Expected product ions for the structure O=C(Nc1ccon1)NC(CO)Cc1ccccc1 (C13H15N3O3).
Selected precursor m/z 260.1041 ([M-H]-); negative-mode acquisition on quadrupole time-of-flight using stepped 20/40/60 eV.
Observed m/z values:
MINOR (<5%): 68.014 [C3H2NO-],83.025 [C3H3N2O-] | MODERATE (5-30%): 98.036 [C3H4N3O-],125.023 | MAJOR (>30%): 126.031 [C4H4N3O2-],260.104 [C13H14N3O3-]
CCS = 172.4
